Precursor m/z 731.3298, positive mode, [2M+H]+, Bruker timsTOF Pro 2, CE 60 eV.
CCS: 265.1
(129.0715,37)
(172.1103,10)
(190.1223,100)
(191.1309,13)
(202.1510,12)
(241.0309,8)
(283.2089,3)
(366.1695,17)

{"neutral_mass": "365.1627", "formula": "C22H23NO4", "groups": "carboxylic acid, amide, benzene ring, morpholine", "smiles": "O=C(O)c1ccc(CCC(=O)N2CCOC3(CCc4ccccc43)C2)cc1"}
